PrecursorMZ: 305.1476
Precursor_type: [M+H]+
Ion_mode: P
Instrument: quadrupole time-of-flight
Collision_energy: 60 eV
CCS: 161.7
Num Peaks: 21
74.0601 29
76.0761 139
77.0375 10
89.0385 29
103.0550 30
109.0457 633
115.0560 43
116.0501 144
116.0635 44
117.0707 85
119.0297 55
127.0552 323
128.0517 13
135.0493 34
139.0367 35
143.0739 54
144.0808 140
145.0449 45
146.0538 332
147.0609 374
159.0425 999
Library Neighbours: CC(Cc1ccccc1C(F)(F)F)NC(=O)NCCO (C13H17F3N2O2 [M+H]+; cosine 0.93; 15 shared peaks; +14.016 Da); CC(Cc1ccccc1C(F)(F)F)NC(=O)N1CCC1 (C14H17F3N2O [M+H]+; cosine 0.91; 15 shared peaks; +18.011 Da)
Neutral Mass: 304.1399
Formula: C14H19F3N2O2
Fragments: 159.0425 C8H6F3+; 147.0609 C10H8F+; 144.0808 C10H10N+
Groups: alcohol; urea; benzene ring; trifluoromethyl
Smiles: CC(Cc1ccccc1C(F)(F)F)NC(=O)N(C)CCO
